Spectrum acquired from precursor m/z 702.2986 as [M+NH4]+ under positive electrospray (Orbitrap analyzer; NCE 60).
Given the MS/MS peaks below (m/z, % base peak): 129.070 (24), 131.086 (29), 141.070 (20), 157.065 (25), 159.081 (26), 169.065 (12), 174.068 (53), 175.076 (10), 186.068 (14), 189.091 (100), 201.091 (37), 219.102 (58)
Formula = C32H44O16
Name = Clemastanin B
Smiles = COc1cc(CC2COC(c3ccc(OC4OC(CO)C(O)C(O)C4O)c(OC)c3)C2CO)ccc1OC1OC(CO)C(O)C(O)C1O
